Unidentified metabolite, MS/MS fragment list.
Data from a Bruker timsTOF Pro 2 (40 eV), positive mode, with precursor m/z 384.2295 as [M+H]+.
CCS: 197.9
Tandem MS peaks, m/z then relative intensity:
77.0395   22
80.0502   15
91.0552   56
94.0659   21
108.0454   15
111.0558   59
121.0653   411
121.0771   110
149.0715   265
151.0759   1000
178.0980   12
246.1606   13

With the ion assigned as [M+H]+, the free molecule has mass 384.2295 - 1.0073 = 383.2222.
With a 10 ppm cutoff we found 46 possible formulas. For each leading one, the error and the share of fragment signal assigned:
C19H30FN3O4 +0.5 ppm, 100%
C20H34NO4P -0.8 ppm, 100%
C15H29N9OS +1.7 ppm, 100%
C22H29N3O3 +3.5 ppm, 100%
C19H33N3O3S -5.3 ppm, 100%
Tied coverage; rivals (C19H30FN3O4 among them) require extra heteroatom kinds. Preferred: C22H29N3O3, +3.5 ppm, RDBE 10.
So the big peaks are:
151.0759 C9H11O2+, loss of C13H19N3O
149.0715 C8H9N2O+, loss of C14H21NO2
121.0771 C7H9N2+, loss of C15H21NO3
121.0653 C8H9O+, loss of C14H21N3O2; methoxybenzyl
91.0552 C7H7+, loss of C15H23N3O3; benzyl/tropylium
Assigned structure COc1ccc(CN(CC2CCC2)C(=O)C2CC2c2cnn(C)c2)c(OC)c1; molecular formula C22H29N3O3.
